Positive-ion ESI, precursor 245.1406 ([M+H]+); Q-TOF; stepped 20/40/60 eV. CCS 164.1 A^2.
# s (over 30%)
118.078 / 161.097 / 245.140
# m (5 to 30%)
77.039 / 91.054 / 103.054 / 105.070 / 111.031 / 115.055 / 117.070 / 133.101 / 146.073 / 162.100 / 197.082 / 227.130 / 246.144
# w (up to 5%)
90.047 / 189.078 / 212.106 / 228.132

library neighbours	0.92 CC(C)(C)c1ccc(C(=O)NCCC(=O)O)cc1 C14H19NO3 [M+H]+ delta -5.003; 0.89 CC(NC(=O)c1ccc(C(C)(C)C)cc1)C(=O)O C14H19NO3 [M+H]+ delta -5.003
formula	C13H16N4O
fragments	227.130 C13H15N4+; 161.097 C11H13O+; 118.078 C9H10+
neutral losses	H2O (water) to 227.130
diagnostic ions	77.039 = phenyl
groups	amide; benzene ring
smiles	CC(C)(C)c1ccc(C(=O)Nc2nnc[nH]2)cc1
